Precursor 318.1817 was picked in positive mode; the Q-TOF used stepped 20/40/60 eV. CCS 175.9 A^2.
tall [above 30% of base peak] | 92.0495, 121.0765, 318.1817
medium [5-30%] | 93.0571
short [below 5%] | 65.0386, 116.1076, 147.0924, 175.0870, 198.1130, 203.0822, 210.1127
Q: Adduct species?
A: [M+H]+
Q: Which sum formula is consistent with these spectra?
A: C17H23N3O3
Q: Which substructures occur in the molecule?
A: amide, lactam, pyridine, morpholine
Q: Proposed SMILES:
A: N1(C(=O)C2CC(=O)N(Cc3ccccn3)C2)CCOC(CC)C1
